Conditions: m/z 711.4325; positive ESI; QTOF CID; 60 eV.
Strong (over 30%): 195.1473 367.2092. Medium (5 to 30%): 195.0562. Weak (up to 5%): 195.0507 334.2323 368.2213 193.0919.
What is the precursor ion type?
[2M+Na]+
Molecular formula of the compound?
C19H28N4O2
Functional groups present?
amide; tertiary amine; pyridine; imidazole
Structure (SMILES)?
C1CCOC1CN(CCN(C)C)C(=O)Cc1cn2cccc(C)c2n1
Best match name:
N-[2-(dimethylamino)ethyl]-2-{8-methylimidazo[1,2-a]pyridin-2-yl}-N-[(oxolan-2-yl)methyl]acetamide
